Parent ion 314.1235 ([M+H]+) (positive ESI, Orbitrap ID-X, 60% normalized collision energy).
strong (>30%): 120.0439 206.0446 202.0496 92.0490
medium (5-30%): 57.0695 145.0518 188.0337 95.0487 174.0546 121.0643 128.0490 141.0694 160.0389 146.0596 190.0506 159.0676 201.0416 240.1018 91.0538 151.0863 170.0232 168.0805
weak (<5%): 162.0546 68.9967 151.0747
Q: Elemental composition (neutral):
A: C15H15N5O3
Q: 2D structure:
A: CCCCn1c(=O)c(C(=O)c2nn[nH]n2)c(O)c2ccccc21
Q: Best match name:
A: 1-butyl-4-hydroxy-3-(1H-tetraazol-5-ylcarbonyl)-2(1H)-quinolinone
